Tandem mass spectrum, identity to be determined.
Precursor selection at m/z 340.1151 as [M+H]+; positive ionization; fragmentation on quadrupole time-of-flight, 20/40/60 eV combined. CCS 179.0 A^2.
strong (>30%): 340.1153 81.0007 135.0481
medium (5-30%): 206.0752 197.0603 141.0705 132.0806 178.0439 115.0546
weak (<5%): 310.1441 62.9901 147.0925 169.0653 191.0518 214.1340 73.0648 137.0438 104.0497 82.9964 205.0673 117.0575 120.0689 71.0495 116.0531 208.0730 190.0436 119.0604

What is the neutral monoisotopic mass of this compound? 339.1075. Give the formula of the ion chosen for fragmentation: C15H22N3O2S2+. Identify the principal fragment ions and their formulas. 206.0752 C10H12N3S+, 178.0439 C8H8N3S+, 135.0481 C5H11O2S+, 81.0007 CH5O2S+, 62.9901 CH3OS+. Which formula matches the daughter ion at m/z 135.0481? C5H11O2S+. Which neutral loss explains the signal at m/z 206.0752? C5H10O2S. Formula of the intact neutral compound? C15H21N3O2S2. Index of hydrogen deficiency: 7. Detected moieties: sulfone, thioether, benzene ring. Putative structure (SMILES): CCc1ccc(-c2nnc(SCC(C)CS(C)(=O)=O)[nH]2)cc1.
